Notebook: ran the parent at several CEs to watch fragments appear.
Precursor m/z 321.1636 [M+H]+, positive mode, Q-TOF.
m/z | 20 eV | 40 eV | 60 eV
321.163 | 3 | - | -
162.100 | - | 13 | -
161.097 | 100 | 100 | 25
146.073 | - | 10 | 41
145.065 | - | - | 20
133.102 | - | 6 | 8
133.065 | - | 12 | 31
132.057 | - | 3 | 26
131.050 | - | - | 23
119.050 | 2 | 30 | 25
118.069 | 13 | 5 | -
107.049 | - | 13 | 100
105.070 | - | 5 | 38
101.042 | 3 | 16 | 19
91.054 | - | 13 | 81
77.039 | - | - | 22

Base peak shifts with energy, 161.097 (C11H13O+) first, then 107.049 (C7H7O+) at the top of the ramp.
fragments	161.097 C11H13O+, 146.073 C10H10O+, 145.065 C10H9O+, 133.065 C9H9O+, 132.057 C9H8O+, 131.050 C9H7O+, 119.050 C8H7O+, 118.069 C5H12NS+
formula	C17H24N2O2S
smiles	CC1(C)CC(NC(=O)NC2CCSCC2)c2ccccc2O1
